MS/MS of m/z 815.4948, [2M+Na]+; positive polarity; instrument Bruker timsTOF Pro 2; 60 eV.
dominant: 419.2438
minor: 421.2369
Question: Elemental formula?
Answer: C23H32N4O2
